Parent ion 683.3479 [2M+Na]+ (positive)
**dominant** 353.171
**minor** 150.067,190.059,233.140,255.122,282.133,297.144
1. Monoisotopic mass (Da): 330.1804
2. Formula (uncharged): C16H22N6O2
3. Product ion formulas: 353.171 C16H22N6NaO2+; 297.144 C13H18N6NaO+; 233.140 C12H17N4O+
4. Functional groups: amide; piperidine
5. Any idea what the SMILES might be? N(C)(C)c1ccc(C(=O)N2CCCC(c3noc(CC)n3)C2)nn1
6. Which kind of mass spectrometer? Bruker timsTOF Pro 2
7. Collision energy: 60 eV
8. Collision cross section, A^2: 250.1
